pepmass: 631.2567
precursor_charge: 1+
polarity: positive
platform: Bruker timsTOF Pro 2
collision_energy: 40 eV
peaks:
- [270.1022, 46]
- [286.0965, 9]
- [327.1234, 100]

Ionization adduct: [2M+Na]+
Formula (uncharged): C15H17FN4O2
Report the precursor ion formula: C30H34F2N8NaO4+
Canonical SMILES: Cc1nonc1CNC(=O)N1CCCC1c1cccc(F)c1
